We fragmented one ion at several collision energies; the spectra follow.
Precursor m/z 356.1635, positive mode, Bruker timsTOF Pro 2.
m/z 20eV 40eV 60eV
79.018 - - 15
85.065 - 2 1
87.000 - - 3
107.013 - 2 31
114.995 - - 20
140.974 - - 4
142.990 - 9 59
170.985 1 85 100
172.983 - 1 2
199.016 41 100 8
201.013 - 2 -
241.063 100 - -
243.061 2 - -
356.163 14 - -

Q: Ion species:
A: [M+H]+
Q: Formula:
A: C18H26ClNO4
Q: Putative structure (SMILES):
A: CCCOc1c(Cl)cc(C(=O)N(C)C2CC(OC)C2)cc1OCC
